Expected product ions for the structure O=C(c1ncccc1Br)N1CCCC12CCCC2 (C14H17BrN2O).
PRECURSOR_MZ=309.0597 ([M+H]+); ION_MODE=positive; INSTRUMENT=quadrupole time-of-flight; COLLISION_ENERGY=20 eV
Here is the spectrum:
strong (>30%): 200.9666 [C6H6BrN2O+] 212.9664 [C7H6BrN2O+] 309.0606 [C14H18BrN2O+]
medium (5-30%): 109.1016 [C8H13+] 183.9398 [C6H3BrNO+] 291.0500 [C14H16BrN2+]
weak (<5%): 155.9448 [C5H3BrN+]
Collision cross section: 156.9
